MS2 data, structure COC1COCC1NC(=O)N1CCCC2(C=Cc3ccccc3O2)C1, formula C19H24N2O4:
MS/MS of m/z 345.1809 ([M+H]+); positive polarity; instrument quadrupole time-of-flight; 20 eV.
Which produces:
- abundant, >30%: 202.123 [C13H16NO+], 228.102 [C14H14NO2+], 345.181 [C19H25N2O4+]
- less abundant, 5-30%: 200.107 [C13H14NO+]
